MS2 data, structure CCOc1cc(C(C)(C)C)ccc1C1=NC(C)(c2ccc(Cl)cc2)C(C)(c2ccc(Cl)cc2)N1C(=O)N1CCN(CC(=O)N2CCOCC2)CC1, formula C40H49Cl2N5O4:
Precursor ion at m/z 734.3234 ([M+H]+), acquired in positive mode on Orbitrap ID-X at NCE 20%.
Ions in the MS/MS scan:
125.0707 = 5 | 204.1386 = 3 | 212.1396 = 15 | 240.1345 = 100 | 734.3228 = 6
